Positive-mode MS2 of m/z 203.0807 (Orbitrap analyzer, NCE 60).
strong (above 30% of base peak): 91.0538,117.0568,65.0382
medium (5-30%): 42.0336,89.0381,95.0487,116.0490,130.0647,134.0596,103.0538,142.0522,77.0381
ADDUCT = [M+H]+
NEUTRAL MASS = 202.0742
PRECURSOR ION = C11H11N2O2+
FRAGMENTS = 142.0522 C9H6N2+; 95.0487 C6H7O+; 89.0381 C7H5+; 77.0381 C6H5+
DIAGNOSTIC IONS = 77.0381 = phenyl
FORMULA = C11H10N2O2
RDBE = 8
GROUPS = carboxylic acid; benzene ring; pyrazole
SMILES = Cc1ccn(-c2cccc(C(=O)O)c2)n1
